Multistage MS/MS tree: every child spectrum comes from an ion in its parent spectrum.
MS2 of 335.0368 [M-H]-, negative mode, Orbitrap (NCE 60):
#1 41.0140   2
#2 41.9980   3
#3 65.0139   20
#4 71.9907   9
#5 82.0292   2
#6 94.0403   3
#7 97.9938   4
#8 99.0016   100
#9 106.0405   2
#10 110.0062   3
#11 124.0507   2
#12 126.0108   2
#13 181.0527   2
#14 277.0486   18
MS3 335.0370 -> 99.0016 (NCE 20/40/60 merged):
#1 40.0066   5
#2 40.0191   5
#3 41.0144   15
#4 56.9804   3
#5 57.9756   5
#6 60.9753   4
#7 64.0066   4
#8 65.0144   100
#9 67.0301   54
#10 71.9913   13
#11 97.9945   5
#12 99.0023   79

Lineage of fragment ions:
C14H12ClN4O2S- -(C11H9ClN2O2)-> C3H3N2S-
What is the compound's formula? C14H13ClN4O2S. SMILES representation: O=C(CN1CCN(c2cccc(Cl)c2)C1=O)Nc1nccs1.
